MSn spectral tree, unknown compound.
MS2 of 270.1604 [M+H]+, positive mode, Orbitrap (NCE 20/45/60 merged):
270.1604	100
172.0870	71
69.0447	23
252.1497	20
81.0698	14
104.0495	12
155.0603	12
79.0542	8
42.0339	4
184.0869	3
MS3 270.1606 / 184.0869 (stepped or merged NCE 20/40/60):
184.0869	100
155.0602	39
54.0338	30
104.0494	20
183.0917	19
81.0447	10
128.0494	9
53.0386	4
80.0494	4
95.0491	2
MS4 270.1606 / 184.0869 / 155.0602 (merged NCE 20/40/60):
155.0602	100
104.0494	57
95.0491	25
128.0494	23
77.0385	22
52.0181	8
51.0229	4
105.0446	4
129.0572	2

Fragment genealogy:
C16H20N3O+, minus C5H10O gives C11H10N3+, minus CH3N gives C10H7N2+
{"formula": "C16H19N3O", "smiles": "OC1CCCCC1Nc1ccnc(-c2ccccc2)n1"}
